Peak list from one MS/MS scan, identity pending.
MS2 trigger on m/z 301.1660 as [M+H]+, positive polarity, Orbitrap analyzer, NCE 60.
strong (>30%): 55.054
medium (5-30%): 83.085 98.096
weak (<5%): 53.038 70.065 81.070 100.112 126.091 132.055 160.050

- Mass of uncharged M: 300.1586
- Proposed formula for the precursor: C16H21N4O2+
- What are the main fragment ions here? 126.091 C7H12NO+, 98.096 C6H12N+, 83.085 C6H11+, 55.054 C4H7+
- How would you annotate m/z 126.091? C7H12NO+
- What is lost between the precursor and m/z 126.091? C9H9N3O
- Top-ranked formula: C16H20N4O2
- Degree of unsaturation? 9
- Key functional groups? urea, benzene ring
- Canonical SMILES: Cc1nc(-c2ccccc2NC(=O)N2CCCCCC2)no1
